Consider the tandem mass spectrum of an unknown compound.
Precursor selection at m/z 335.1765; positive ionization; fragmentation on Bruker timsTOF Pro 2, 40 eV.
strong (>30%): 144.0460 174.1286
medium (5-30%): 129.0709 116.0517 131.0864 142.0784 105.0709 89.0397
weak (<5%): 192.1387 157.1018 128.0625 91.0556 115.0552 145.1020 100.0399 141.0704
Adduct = [M+H]+
Neutral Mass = 334.1681
Precursor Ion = C21H23N2O2+
Fragments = 174.1286 C12H16N+, 144.0460 C9H6NO+, 131.0864 C10H11+, 129.0709 C10H9+, 116.0517 C8H6N+
Diagnostic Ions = 91.0556 = benzyl/tropylium
Formula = C21H22N2O2
Rdbe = 12
Groups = amide, alcohol, benzene ring, indole, piperidine
Smiles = O=C(c1cc2ccccc2[nH]1)N1CCC(c2ccccc2CO)CC1
